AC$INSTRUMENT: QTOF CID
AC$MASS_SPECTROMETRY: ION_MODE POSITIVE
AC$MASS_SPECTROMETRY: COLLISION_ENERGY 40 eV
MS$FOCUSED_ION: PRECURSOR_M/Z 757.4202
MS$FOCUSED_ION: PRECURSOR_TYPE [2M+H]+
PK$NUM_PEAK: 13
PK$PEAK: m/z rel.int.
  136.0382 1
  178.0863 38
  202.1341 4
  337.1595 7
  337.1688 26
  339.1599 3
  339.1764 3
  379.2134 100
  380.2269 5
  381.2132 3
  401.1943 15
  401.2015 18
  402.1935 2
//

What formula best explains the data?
C22H26N4O2
Which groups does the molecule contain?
amide, pyridine, piperidine
Molecular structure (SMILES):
CCCOc1nc(C)ccc1C(=O)N1CCC(c2c[nH]c3ncccc23)CC1
What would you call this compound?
6-methyl-2-propoxy-3-(4-{1H-pyrrolo[2,3-b]pyridin-3-yl}piperidine-1-carbonyl)pyridine
